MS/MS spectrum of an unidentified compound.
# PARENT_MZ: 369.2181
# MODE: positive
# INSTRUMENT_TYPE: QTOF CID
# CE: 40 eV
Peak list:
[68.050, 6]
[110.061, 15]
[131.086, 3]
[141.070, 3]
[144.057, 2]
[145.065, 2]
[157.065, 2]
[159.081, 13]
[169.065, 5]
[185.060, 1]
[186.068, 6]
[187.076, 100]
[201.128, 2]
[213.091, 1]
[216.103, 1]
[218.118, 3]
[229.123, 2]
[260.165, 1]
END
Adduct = [M+H]+
Formula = C22H28N2O3
Groups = amide, benzene ring
Smiles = Cc1noc(C)c1CN(C)C(=O)C1CC12CCOc1ccc(C(C)C)cc12
